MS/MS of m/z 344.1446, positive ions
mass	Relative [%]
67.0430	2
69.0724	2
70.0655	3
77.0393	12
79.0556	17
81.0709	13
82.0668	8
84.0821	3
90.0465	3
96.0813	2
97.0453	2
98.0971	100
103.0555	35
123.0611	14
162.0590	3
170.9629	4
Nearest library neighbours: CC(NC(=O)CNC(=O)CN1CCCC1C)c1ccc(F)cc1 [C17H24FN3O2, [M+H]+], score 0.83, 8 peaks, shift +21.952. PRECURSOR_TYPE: [M+H]+. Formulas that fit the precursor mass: C15H22FN3O3S (+2.1 ppm), C12H27Cl2N5S (+2.6 ppm), C26H17N (+3.6 ppm), C16H23FNO4P (+7.1 ppm), C13H21F4N3OS (+9.3 ppm); 60 CHNOPSFCl formulas within 10 ppm. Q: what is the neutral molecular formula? C15H22FN3O3S. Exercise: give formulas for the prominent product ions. 162.0590 C6H12NO2S+; 123.0611 C8H8F+; 98.0971 C6H12N+; 84.0821 C5H10N+; 82.0668 C5H8N+; 81.0709 C6H9+. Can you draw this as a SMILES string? NS(=O)(=O)CC1CCN(C(=O)NCCc2ccccc2F)CC1. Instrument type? Bruker timsTOF Pro 2. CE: 60 eV. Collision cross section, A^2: 173.3.
